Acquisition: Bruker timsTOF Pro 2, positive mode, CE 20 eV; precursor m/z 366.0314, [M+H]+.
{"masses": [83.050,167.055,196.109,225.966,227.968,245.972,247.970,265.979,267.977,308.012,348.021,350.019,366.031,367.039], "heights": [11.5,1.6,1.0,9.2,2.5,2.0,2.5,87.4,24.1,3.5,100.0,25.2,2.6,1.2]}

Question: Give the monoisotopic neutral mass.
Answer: 365.0238
Question: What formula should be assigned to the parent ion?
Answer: C14H16BrF3NO2+
Question: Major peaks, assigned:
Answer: 348.021 C14H14BrF3NO+; 265.979 C9H8BrF3N+; 83.050 C5H7O+
Question: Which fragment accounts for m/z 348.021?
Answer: C14H14BrF3NO+
Question: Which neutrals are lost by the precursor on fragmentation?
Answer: H2O (water) to 348.021
Question: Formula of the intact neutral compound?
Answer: C14H15BrF3NO2
Question: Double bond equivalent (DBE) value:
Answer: 6
Question: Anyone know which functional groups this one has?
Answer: amide, alcohol, benzene ring, trifluoromethyl, aryl bromide
Question: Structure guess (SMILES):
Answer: O=C(NC(CO)c1ccc(Br)cc1C(F)(F)F)C1CCC1
Question: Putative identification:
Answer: N-{1-[4-bromo-2-(trifluoromethyl)phenyl]-2-hydroxyethyl}cyclobutanecarboxamide
